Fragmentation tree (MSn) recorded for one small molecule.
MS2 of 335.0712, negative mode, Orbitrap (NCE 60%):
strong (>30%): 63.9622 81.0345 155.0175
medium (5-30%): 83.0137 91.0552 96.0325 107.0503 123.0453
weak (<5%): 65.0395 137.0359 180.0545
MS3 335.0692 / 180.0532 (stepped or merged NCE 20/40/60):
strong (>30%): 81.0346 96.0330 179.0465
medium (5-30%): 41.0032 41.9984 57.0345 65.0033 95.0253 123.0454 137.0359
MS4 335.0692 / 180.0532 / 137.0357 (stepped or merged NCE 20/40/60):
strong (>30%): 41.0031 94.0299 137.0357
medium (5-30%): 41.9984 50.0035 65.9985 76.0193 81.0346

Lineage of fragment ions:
C15H15N2O5S-, minus C7H7O2S gives C8H8N2O3-, minus C2H3O gives C6H5N2O2-
{"adduct": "[M-H]-", "formula": "C15H16N2O5S", "smiles": "CC(=O)c1c(NNS(=O)(=O)c2ccc(C)cc2)oc(C)cc1=O"}
